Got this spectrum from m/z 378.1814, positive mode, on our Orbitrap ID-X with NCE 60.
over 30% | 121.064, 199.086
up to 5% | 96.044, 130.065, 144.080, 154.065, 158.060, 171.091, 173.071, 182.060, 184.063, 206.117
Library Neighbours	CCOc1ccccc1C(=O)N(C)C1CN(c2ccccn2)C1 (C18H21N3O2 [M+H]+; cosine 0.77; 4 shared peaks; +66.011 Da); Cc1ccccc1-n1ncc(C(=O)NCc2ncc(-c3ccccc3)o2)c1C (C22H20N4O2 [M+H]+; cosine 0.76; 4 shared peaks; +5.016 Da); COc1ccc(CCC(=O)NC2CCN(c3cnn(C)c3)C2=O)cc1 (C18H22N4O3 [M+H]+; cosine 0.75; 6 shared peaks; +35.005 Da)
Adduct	[M+H]+
Neutral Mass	377.1739
Formula	C22H23N3O3
Smiles	c1ccccc1-c1ccc(=O)n(CCNC(=O)CCc2ccc(OC)cc2)n1
